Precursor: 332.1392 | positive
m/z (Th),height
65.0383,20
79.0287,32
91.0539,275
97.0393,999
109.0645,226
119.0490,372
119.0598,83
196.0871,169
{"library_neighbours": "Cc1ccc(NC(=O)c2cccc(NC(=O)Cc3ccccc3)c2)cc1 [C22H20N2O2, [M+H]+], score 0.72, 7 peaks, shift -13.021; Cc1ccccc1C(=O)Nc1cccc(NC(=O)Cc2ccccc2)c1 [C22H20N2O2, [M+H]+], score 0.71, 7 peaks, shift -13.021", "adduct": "[M+H]+", "candidate_formulas": "C12H27ClFN3S2 (+0.1 ppm), C20H17N3O2 (-0.5 ppm), C13H17N9S (-2.5 ppm); 29 CHNOPSFCl formulas within 5 ppm", "formula": "C20H17N3O2", "fragments": "196.0871 C12H10N3+; 119.0490 C8H7O+; 91.0539 C7H7+; 79.0287 C4H3N2+", "smiles": "Cc1cccc(C(=O)N(C(=O)c2cccc(C)c2)c2ncccn2)c1", "instrument": "Orbitrap ID-X", "collision_energy": "NCE 60%"}
